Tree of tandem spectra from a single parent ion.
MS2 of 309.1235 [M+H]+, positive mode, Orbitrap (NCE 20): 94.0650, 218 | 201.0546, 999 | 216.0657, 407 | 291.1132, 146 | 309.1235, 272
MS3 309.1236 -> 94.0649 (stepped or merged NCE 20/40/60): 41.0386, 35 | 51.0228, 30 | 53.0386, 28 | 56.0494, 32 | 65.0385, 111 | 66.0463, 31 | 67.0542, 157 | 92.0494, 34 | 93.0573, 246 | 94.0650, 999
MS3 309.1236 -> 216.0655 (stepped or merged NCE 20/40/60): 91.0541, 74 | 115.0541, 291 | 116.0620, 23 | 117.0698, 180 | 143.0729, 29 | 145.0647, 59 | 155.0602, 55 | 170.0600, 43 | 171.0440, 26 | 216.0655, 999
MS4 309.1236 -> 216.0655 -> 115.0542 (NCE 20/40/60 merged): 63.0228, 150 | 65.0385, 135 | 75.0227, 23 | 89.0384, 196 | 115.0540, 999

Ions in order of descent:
C18H17N2O3+ -(C12H9NO3)-> C6H8N+
C18H17N2O3+ -(C6H7N)-> C12H10NO3+ -(C3H3NO3)-> C9H7+
1. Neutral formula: C18H16N2O3
2. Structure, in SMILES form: O=C(O)c1cccc(-c2ccc(CNCc3cccnc3)o2)c1
